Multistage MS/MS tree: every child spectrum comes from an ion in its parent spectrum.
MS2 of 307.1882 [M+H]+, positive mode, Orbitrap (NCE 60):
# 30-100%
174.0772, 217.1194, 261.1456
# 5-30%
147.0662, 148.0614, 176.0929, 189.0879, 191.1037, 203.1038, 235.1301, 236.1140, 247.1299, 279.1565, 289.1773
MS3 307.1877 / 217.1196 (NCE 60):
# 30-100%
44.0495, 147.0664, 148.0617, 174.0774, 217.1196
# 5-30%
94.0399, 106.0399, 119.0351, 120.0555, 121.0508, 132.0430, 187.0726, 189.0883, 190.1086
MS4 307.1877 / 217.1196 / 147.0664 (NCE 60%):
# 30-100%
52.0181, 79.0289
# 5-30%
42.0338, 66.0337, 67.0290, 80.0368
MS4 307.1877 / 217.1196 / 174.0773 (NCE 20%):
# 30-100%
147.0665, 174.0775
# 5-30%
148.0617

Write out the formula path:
C14H23N6O2+, minus C4H10O2 gives C10H13N6+, minus C2H5N gives C8H8N5+
- State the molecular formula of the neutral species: C14H22N6O2
- Which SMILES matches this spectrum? CCN(CCO)c1nc(N2CCOCC2)c2cnn(C)c2n1
